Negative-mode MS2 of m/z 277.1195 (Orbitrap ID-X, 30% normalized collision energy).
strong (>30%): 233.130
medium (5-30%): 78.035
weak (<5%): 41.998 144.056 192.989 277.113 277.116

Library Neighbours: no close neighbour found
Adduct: [M-H]-
Candidate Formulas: C14H18N2O4 (+0.4 ppm), C14H24ClFS (-1.3 ppm), C9H19ClN6O2 (+3.5 ppm), C8H19N6O3P (+4.1 ppm), C15H14N6 (-4.4 ppm); 8 CHNOPSFCl formulas within 5 ppm
Formula: C14H18N2O4
Neutral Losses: CO2 (carbon dioxide) to 233.130
Smiles: CC1(C)CC(NC(=O)c2cccc(C(=O)O)n2)CCO1
